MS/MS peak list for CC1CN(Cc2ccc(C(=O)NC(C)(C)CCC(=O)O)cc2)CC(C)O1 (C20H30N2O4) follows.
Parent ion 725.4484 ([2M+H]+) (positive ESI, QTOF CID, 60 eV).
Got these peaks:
106.0660:4[C7H8N+] 114.0922:10[C6H12NO+] 134.0606:15[C8H8NO+] 135.0449:3 230.1172:7[C14H16NO2+] 232.1331:36[C14H18NO2+] 248.1290:100[C14H18NO3+] 249.1603:30[C14H21N2O2+] 250.1449:5[C14H20NO3+] 363.2290:61[C20H31N2O4+]
CCS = 264.3
